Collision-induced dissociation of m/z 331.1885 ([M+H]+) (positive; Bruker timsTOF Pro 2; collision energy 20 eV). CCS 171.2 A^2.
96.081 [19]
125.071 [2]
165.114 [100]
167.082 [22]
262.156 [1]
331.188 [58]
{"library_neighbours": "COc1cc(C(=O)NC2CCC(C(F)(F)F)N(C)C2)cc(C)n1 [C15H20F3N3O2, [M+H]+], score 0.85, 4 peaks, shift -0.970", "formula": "C16H22N6O2", "precursor_ion": "C16H23N6O2+", "smiles": "CC(=O)NCc1cc(OC2CCN(CCn3cncn3)C2)ccn1"}
